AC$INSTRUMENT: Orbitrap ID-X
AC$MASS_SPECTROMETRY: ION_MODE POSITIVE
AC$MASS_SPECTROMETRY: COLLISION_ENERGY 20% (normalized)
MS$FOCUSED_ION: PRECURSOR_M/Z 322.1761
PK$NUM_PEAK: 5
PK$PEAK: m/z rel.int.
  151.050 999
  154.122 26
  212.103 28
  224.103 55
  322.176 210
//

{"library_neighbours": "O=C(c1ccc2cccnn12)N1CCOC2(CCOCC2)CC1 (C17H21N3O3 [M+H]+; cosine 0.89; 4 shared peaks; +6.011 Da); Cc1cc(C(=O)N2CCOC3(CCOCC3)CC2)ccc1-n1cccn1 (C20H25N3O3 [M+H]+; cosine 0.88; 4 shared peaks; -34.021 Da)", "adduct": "[M+H]+", "candidate_formulas": "C16H23N3O4 (-0.1 ppm), C9H23N9O2S (-2.2 ppm), C11H24ClN7O2 (+2.6 ppm), C13H24FN3O5 (-3.7 ppm), C11H23F4N3O3 (+4.0 ppm); 12 CHNOPSFCl formulas within 5 ppm", "formula": "C16H23N3O4", "groups": "amide; pyrazole", "smiles": "O=C(c1cnn2c1OCCC2)N1CCOC2(CCOCC2)CC1"}
